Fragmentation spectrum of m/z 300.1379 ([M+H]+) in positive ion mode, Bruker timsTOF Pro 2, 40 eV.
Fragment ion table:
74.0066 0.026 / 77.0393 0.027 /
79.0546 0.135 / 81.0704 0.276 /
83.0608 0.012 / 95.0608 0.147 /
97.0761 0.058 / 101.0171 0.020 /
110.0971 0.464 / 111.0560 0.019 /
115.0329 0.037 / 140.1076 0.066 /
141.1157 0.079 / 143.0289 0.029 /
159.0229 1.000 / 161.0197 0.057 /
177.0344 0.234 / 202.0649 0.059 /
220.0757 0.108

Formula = C13H21N3O3S
Smiles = Cc1nc(S(=O)(=O)N2CCOC3(CCCC3)C2)cn1C
